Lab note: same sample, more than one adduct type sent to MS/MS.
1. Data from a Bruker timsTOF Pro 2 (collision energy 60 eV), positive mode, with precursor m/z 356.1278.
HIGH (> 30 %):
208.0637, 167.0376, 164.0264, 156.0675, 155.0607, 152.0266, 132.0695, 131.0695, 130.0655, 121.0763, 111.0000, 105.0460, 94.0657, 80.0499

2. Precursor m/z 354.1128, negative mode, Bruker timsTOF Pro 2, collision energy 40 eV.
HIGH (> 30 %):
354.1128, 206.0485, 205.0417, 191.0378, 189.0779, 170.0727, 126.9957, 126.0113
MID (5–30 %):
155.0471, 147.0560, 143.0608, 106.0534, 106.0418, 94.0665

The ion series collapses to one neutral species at 355.1205 from 356.1278 as [M+H]+, 355.1201 from 354.1128 as [M-H]-.
Question: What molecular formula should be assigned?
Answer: C18H18ClN5O
Question: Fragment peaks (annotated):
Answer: from the [M+H]+ precursor, 208.0637 C10H11ClN3+, 121.0763 C7H9N2+, 111.0000 C6H4Cl+, 94.0657 C6H8N+, 80.0499 C5H6N+
Question: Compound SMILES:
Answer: C1(c2cnn(C)c2)CC1C(=O)Nc1cc(C)n(-c2cccc(Cl)c2)n1
